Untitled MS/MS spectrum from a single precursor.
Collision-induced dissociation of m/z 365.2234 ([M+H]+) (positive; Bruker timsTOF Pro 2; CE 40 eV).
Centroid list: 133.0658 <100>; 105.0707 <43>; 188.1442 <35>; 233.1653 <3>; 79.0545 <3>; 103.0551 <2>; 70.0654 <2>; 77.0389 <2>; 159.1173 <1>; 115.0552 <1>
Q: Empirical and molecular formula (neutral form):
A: C23H28N2O2
Q: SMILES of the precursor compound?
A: Cc1ccccc1CC1CCCN1CC(=O)NC1CCOc2ccccc21
